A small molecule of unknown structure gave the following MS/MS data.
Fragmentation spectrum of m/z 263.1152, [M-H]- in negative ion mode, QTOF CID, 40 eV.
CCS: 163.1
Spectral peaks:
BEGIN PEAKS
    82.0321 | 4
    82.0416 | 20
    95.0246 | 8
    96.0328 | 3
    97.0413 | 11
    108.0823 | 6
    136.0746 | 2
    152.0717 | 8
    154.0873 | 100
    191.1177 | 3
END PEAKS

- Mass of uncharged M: 264.1222
- Which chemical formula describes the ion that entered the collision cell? C12H15N4O3-
- Annotate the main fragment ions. 154.0873 C8H12NO2-; 152.0717 C8H10NO2-; 108.0823 C7H10N-; 95.0246 C4H3N2O-; 82.0416 C3H4N3-
- Calculated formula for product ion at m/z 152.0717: C8H10NO2-
- Single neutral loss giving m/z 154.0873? C4H3N3O
- Provide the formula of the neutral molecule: C12H16N4O3
- Calc. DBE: 7
- Groups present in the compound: carboxylic acid; amide; pyrrolidine
- What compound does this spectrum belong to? rac-(3aR,6aS)-1-(1-methyl-1H-1,2,3-triazole-4-carbonyl)-octahydrocyclopenta[b]pyrrole-3a-carboxylic acid
- Translate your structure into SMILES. C1CCC2(C(=O)O)CCN(C(=O)c3cn(C)nn3)C12
